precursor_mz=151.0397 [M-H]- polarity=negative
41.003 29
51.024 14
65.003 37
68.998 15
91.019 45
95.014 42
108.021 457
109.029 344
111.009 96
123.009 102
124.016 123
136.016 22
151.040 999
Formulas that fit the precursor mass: C6H10F2S (-1.0 ppm), C8H8O3 (-2.4 ppm), C3H9ClN4O (+3.2 ppm)
Formula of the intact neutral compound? C8H8O3
Peak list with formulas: 109.029 C6H5O2-; 108.021 C6H4O2-; 91.019 C6H3O-
What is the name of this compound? 3',4'-Dihydroxyacetophenone
Enter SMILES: CC(=O)c1ccc(O)c(O)c1
Common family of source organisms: Pinaceae
MS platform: Orbitrap ID-X, MSn scans merged into one pseudo-MS2
Which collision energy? NCE 20/40/45/60 merged
